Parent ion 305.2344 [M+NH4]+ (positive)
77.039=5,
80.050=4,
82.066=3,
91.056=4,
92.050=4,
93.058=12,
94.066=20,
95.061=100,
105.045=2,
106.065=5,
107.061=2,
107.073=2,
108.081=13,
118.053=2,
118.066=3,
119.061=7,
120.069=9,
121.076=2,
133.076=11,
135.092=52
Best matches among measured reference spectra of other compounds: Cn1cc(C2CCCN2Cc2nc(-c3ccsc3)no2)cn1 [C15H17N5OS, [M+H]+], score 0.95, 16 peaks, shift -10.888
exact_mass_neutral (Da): 287.1998
What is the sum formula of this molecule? C17H25N3O
What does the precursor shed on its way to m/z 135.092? C9H18N2O
Groups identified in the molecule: amide, tertiary amine, pyrrolidine
Q: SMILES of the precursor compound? CN1CCC(CNC(=O)c2cc(C3CC3)[nH]c2C2CC2)C1
Exam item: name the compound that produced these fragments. 2,5-dicyclopropyl-N-[(1-methylpyrrolidin-3-yl)methyl]-1H-pyrrole-3-carboxamide
Which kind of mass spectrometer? Bruker timsTOF Pro 2
CE: 60 eV
CCS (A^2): 177.6
